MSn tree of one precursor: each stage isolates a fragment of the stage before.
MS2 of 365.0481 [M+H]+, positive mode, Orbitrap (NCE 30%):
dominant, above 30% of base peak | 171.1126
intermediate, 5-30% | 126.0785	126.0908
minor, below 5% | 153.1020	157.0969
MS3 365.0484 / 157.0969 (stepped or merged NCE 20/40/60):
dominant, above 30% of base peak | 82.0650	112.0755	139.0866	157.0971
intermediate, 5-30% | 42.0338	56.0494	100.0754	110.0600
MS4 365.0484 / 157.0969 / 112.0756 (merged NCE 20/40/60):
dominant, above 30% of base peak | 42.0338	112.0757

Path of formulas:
C14H19Cl2N2O3S+, minus C7H6Cl2OS gives C7H13N2O2+, minus CH3NO gives C6H10NO+
{"formula": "C14H18Cl2N2O3S", "smiles": "NC(=O)C1(O)CCCN(CC[S+]([O-])c2cc(Cl)ccc2Cl)C1"}
